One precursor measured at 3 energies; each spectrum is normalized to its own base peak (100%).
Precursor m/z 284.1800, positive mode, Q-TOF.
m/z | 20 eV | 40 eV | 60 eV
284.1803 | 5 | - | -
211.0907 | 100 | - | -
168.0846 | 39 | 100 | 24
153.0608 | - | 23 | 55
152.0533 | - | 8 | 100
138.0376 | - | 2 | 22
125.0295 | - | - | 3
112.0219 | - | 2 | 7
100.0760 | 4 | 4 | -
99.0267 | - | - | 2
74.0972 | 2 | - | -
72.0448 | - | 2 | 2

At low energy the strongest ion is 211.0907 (C10H15N2OS+), but at high energy 152.0533 (C8H10NS+) outgrows it.
1. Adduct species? [M+H]+
2. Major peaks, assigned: 211.0907 C10H15N2OS+; 168.0846 C9H14NS+; 153.0608 C8H11NS+; 152.0533 C8H10NS+; 138.0376 C7H8NS+
3. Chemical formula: C14H25N3OS
4. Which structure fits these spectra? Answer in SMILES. CC(C)(C)c1csc(C(C)NC(=O)N(CC)CC)n1
